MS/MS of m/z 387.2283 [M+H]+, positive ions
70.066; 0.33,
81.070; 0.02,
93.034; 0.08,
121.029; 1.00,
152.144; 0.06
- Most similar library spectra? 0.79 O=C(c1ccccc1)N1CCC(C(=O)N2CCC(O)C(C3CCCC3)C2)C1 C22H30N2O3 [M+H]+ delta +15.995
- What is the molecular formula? C22H30N2O4
- Write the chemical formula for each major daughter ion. 121.029 C7H5O2+; 93.034 C6H5O+; 70.066 C4H8N+
- Identify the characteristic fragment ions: 70.066 = pyrrolinium (proline/pyrrolidine immonium)
- SMILES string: CC1(C)CN(C(=O)C2CCCN2C(=O)c2ccccc2O)CC2(CCCC2)O1
- Instrument: Bruker timsTOF Pro 2
- CE: 60 eV
- Collision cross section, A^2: 193.7
